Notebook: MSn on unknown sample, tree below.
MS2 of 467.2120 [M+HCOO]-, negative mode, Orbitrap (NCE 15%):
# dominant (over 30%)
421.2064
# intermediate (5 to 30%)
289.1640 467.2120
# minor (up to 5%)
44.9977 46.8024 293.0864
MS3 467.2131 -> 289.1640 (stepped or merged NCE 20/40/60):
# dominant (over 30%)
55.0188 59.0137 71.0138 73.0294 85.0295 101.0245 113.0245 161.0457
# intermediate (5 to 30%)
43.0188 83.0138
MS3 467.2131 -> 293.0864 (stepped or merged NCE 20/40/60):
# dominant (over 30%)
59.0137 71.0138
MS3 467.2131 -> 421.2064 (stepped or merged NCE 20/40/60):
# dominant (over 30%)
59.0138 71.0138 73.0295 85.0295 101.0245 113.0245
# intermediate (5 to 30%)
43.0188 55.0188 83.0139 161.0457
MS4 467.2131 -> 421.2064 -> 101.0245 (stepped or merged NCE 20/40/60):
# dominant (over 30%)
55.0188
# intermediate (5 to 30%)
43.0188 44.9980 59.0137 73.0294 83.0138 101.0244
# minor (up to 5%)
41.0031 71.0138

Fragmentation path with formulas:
C20H35O12- -(C6H10O6)-> C14H25O6-
C20H35O12- -(C9H18O3)-> C11H17O9-
C20H35O12- -(CH2O2)-> C19H33O10- -(C15H28O7)-> C4H5O3-
{"formula": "C19H34O10", "np_class": "Fatty acids / Fatty acyl glycosides", "smiles": "C=CC(CCCCC)OC1OC(COC2OCC(O)C(O)C2O)C(O)C(O)C1O", "name": "1-Octen-3-yl primeveroside", "reported_from": "Sedum sarmentosum, Trifolium subterraneum, Trifolium resupinatum, among others"}
